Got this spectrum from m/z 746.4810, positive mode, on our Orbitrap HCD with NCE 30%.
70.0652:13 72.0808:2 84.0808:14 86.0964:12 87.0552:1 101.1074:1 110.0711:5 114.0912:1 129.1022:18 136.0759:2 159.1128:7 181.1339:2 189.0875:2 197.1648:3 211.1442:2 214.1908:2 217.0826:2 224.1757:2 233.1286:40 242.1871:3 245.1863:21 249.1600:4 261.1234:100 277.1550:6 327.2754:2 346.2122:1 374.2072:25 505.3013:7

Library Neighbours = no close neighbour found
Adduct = [M+H]+
Formula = C38H63N7O8
Smiles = CCC(C)C(NC(=O)C(Cc1ccc(O)cc1)NC(=O)C1CCCN1C(=O)C(NC(=O)C(N)CCCCN)C(C)CC)C(=O)NC(CC(C)C)C(=O)O
Name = Neuromedin N
